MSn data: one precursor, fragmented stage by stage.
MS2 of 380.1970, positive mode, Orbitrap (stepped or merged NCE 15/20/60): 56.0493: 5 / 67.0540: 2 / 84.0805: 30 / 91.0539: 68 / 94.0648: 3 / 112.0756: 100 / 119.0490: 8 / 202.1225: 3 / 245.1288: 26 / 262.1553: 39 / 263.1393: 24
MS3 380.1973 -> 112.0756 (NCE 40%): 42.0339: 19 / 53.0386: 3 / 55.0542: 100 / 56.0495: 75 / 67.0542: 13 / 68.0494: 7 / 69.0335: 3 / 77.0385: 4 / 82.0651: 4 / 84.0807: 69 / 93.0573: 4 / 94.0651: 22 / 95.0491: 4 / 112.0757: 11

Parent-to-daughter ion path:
C22H26N3O3+ -(C16H16N2O2)-> C6H10NO+
adduct: [M+H]+
formula: C22H25N3O3
smiles: N(Cc1ccccc1)C(=O)C1CCN(C(=O)NC2COc3ccccc32)CC1
name: N4-benzyl-N1-(2,3-dihydro-1-benzofuran-3-yl)piperidine-1,4-dicarboxamide
